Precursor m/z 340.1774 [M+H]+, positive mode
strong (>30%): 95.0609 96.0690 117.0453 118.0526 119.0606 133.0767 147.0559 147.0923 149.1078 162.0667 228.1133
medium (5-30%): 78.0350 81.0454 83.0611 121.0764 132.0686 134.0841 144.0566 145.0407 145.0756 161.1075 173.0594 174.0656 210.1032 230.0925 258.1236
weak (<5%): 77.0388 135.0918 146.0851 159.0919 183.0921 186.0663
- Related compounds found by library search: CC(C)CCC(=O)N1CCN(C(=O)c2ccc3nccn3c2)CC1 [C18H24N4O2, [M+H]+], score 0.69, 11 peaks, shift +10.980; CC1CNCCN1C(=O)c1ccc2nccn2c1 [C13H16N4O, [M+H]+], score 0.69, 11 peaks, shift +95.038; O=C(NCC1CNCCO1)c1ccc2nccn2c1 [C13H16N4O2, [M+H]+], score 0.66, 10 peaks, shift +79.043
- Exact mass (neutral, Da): 339.1695
- Formulas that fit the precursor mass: C10H23ClFN9O (+0.9 ppm), C18H21N5O2 (+1.8 ppm), C10H25N7O4S (+3.7 ppm), C17H25NO6 (+5.7 ppm), C15H27F2NO3S (+6.3 ppm); 33 CHNOPSFCl formulas within 10 ppm
- What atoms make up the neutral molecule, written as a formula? C18H21N5O2
- Which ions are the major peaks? 162.0667 C8H8N3O+, 118.0526 C7H6N2+, 117.0453 C7H5N2+
- Which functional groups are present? amide; pyridine; imidazole
- Write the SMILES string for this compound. Cn1ccnc1C(NC(=O)c1ccc2nccn2c1)C1CCOCC1
- MS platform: Bruker timsTOF Pro 2
- Which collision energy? 60 eV
- CCS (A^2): 191.0
